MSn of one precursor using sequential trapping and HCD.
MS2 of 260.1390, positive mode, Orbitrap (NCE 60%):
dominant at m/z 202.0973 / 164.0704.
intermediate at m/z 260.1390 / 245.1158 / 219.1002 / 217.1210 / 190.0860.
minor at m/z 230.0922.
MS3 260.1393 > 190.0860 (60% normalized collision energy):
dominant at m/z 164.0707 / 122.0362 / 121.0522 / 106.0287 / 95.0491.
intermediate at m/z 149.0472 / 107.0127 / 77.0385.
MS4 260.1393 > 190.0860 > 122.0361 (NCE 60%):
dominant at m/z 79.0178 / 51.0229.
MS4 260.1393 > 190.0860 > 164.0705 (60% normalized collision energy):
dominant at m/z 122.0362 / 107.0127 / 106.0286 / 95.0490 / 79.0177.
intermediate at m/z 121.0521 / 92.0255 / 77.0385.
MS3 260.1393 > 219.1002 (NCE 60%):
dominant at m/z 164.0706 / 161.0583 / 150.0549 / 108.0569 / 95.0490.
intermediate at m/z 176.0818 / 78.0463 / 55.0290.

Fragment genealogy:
C14H18N3O2+ -(C3H5)-> C11H13N3O2+
1. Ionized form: [M+H]+
2. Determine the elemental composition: C14H17N3O2
3. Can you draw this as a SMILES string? COc1cc(OC)cc(-c2nnc3n2CCCC3)c1
